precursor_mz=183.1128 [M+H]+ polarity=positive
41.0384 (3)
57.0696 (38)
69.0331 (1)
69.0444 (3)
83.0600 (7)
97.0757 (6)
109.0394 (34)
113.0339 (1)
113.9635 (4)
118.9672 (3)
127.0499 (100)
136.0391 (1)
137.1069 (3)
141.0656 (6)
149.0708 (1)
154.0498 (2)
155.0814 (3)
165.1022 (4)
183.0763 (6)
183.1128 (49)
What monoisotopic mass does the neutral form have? 182.1055. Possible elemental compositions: C9H14N2O2 (0.0 ppm), C4H15ClN6 (+4.7 ppm). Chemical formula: C9H14N2O2. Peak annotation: 141.0656 C6H9N2O2+, 127.0499 C5H7N2O2+, 109.0394 C5H5N2O+, 83.0600 C4H7N2+, 57.0696 C4H9+. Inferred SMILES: CCC(C)n1nc(C(=O)O)cc1C. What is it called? 1-(butan-2-yl)-5-methyl-1H-pyrazole-3-carboxylic acid. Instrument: Orbitrap ID-X. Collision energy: NCE 30.
